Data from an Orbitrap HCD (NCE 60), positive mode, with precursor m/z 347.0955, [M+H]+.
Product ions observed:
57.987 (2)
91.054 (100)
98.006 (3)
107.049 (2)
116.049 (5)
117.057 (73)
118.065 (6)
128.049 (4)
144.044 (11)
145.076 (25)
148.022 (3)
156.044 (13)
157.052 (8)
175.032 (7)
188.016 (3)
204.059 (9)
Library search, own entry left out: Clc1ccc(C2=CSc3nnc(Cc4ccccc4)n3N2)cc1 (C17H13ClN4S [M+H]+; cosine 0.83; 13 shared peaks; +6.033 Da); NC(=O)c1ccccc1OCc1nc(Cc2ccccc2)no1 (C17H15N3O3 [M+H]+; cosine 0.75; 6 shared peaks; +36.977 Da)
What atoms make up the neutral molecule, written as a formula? C19H14N4OS
Deduced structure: c1ccc(Cc2nnc3n2N=C(c2cc4ccccc4o2)CS3)cc1
